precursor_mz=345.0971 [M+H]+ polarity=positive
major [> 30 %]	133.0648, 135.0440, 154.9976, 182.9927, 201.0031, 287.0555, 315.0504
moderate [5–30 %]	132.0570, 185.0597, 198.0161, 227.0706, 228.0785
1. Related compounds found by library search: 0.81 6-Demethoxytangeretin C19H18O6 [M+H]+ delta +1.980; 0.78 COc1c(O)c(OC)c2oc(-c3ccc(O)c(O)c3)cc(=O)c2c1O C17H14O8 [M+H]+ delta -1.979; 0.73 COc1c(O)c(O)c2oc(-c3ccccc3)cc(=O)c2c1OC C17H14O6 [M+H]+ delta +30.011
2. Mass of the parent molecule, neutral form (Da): 344.0896
3. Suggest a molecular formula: C18H16O7
4. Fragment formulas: 315.0504 C16H11O7+; 287.0555 C15H11O6+
5. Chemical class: Flavonoids / O-methylated flavonoids
6. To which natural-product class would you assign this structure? Shikimates and Phenylpropanoids / Flavonoids / Flavones
7. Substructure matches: phenol, methoxy, benzene ring
8. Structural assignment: COc1ccc(-c2cc(=O)c3c(O)c(OC)c(O)c(OC)c3o2)cc1
9. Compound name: Nevadensin
10. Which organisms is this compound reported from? Mentha x piperita, Limnophila geoffrayi, Ocimum americanum, Helianthus annuus and 26 more
11. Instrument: Orbitrap ID-X
12. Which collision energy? 60% (normalized)
